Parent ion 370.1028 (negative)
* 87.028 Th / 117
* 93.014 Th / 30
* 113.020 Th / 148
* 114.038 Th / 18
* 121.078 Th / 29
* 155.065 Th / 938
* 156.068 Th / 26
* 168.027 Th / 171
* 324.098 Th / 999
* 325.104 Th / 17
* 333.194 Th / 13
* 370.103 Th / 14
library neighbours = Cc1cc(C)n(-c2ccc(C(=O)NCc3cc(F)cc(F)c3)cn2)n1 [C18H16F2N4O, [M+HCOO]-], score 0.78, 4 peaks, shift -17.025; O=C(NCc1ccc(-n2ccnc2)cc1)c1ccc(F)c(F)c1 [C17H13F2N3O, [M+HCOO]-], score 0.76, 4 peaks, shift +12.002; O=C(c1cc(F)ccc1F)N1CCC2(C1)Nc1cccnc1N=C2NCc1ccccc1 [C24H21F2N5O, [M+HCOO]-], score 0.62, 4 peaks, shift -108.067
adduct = [M+HCOO]-
candidate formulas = C17H18ClF2NO (+0.3 ppm), C15H17F2N3OS (-4.4 ppm), C8H19F3N3O5P (+9.7 ppm); 60 CHNOPSFCl formulas within 10 ppm
formula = C15H17F2N3OS
fragments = 324.098 C15H16F2N3OS-, 168.027 C8H4F2NO-, 155.065 C7H11N2S-
neutral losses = CH2O2 (formic acid from the adduct) to 324.098
smiles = CCc1nc(C(C)NC(=O)NCc2cc(F)cc(F)c2)cs1
instrument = Bruker timsTOF Pro 2
collision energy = 20/40/60 eV combined
ccs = 190.4
